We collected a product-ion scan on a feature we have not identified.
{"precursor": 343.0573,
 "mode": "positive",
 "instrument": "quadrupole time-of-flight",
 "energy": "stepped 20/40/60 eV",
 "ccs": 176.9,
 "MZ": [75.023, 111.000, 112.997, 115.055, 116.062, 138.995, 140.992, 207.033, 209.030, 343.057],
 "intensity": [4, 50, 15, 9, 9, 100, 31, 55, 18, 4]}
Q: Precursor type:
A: [M+H]+
Q: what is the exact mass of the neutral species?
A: 342.0495
Q: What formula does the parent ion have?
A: C14H11ClF3N4O+
Q: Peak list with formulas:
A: 207.033 C10H8ClN2O+, 111.000 C6H4Cl+, 75.023 C6H3+
Q: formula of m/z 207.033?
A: C10H8ClN2O+
Q: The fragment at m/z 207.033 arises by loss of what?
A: C4H3F3N2
Q: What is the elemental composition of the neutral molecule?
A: C14H10ClF3N4O
Q: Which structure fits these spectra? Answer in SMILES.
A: CC(c1nnc(-c2cccc(Cl)c2)o1)n1ccc(C(F)(F)F)n1
Q: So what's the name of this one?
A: 2-(3-chlorophenyl)-5-{1-[3-(trifluoromethyl)-1H-pyrazol-1-yl]ethyl}-1,3,4-oxadiazole
